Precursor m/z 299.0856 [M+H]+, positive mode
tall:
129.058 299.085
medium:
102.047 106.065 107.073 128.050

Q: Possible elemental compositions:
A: C14H8F2N6 (+1.6 ppm), C16H14N2O2S (+2.4 ppm), C13H12F6O (-3.1 ppm), C21H11FO (-3.6 ppm); 52 CHNOPSFCl formulas within 10 ppm
Q: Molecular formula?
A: C16H14N2O2S
Q: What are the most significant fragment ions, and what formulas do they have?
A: 129.058 C9H7N+; 107.073 C7H9N+; 106.065 C7H8N+
Q: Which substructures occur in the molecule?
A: aniline nitrogen, sulfonamide, benzene ring, pyridine
Q: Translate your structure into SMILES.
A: Cc1ccccc1NS(=O)(=O)c1cccc2ncccc12
Q: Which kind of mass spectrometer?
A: Bruker timsTOF Pro 2
Q: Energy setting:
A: stepped 20/40/60 eV
Q: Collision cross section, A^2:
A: 163.5
